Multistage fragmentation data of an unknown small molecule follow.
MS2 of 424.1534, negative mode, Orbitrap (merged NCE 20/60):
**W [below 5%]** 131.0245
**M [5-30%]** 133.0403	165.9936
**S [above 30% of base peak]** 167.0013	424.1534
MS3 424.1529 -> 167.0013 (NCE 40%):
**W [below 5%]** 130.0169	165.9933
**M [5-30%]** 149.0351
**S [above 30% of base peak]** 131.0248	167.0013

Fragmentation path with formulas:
C22H23ClN5O2- -(C15H19N3O)-> C7H4ClN2O-
adduct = [M-H]-
formula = C22H24ClN5O2
class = Organoheterocyclic compounds / Benzimidazoles
name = domperidone
smiles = O=c1[nH]c2ccccc2n1CCCN1CCC(n2c(=O)[nH]c3cc(Cl)ccc32)CC1
